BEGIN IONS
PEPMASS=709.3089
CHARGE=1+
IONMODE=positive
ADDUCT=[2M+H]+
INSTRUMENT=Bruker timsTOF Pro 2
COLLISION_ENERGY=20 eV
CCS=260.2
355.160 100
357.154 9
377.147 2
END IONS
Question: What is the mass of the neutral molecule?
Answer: 354.1514
Question: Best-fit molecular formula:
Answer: C19H22N4OS
Question: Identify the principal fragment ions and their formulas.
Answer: 355.160 C19H23N4OS+
Question: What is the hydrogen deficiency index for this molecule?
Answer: 11
